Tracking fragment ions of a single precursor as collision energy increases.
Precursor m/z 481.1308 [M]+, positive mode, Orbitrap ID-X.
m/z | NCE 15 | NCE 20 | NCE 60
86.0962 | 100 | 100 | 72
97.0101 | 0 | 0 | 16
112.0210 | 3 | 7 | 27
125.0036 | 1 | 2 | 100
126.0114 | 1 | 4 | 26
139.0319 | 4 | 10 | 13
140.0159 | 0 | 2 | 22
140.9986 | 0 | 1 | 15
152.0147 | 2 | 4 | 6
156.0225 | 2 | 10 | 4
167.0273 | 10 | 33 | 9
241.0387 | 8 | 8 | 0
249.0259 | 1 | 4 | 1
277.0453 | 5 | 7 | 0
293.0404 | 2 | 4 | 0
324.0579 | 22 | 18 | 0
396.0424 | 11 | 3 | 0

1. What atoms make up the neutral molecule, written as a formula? C19H25N6O5S2+
2. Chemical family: Lactams / Beta lactams
3. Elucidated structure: CON=C(C(=O)NC1C(=O)N2C(C(=O)O)=C(C[N+]3(C)CCCC3)CSC12)c1csc(N)n1
4. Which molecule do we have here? cefepime
